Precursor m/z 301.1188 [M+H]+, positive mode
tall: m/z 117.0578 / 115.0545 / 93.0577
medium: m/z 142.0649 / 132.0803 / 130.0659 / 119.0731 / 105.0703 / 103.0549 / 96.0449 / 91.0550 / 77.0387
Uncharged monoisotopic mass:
300.1110
Which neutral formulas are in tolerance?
C16H22ClFS (+0.2 ppm), C16H16N2O4 (+1.7 ppm), C13H17FN2O5 (-2.1 ppm), C11H22FO6P (-7.6 ppm); 43 CHNOPSFCl formulas within 10 ppm
Write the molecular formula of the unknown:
C16H16N2O4
Which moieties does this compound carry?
carboxylic acid; amide; benzene ring
Enter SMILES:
Cc1cc(CC(=O)Nc2ccc(C3CC3C(=O)O)cc2)no1
Instrument:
Bruker timsTOF Pro 2
CE:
60 eV
Collision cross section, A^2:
179.2
